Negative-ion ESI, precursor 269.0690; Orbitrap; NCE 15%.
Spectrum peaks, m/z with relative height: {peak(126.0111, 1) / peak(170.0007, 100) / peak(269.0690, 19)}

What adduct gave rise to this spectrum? [M-H]-. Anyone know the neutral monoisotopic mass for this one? 270.0771. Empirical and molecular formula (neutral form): C12H15ClN2O3. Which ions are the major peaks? 170.0007 C7H5ClNO2-. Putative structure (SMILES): CC(C)(C)NC(=O)Nc1cc(C(=O)O)ccc1Cl.
